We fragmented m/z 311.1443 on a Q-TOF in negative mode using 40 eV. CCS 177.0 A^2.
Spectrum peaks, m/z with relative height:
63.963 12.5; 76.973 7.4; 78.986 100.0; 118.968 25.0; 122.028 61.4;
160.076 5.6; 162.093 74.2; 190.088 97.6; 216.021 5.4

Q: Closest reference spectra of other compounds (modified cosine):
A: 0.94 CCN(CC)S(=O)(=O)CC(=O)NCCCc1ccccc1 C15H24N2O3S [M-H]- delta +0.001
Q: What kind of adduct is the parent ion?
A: [M-H]-
Q: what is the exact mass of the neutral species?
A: 312.1508
Q: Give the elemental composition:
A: C15H24N2O3S
Q: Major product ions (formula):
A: 162.093 C10H12NO-; 122.028 C3H8NO2S-; 118.968 C2HNO3S-; 78.986 CH3O2S-; 63.963 O2S-
Q: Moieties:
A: amide; sulfonamide; benzene ring
Q: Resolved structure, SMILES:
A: CCN(CC)S(=O)(=O)CC(=O)NC(C)c1ccc(C)cc1
